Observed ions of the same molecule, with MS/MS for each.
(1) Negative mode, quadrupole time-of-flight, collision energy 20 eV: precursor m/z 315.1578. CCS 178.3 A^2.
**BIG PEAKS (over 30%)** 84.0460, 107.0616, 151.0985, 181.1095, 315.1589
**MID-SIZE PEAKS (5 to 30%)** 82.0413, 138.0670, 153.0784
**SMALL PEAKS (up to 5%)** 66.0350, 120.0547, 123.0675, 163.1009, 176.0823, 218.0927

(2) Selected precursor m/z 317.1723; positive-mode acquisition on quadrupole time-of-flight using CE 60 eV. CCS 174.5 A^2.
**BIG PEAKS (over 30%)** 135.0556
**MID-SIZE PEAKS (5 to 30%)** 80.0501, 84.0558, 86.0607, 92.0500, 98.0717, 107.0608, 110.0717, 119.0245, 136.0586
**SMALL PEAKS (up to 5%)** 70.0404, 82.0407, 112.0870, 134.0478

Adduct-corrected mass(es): 316.1651 from 315.1578 as [M-H]-; 316.1650 from 317.1723 as [M+H]+.
1. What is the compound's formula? C15H20N6O2
2. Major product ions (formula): from the [M-H]- precursor, 181.1095 C8H13N4O-; 151.0985 C7H11N4-; 138.0670 C6H8N3O-; 107.0616 C6H7N2-; 84.0460 C4H6NO-
3. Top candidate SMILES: CCn1cnnc1C1CN(C(=O)Nc2cncc(C)c2)CCO1
4. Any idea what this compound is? 2-(4-ethyl-4H-1,2,4-triazol-3-yl)-N-(5-methylpyridin-3-yl)morpholine-4-carboxamide
